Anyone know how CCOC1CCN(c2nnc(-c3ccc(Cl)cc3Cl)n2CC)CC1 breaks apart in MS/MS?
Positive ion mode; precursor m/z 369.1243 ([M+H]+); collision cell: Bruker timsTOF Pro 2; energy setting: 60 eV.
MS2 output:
241.005 = 100 C9H7Cl2N4+
211.978 = 35 C8H4Cl2N3+
170.964 = 21
171.972 = 21
267.021 = 17 C11H9Cl2N4+
269.036 = 10 C11H11Cl2N4+
238.990 = 8 C9H5Cl2N4+
186.983 = 7
198.984 = 5
177.010 = 4
293.036 = 4 C13H11Cl2N4+
183.972 = 4
159.972 = 4
158.977 = 3
295.052 = 3 C13H13Cl2N4+
240.007 = 3
178.024 = 3
152.014 = 2
279.021 = 2 C12H9Cl2N4+
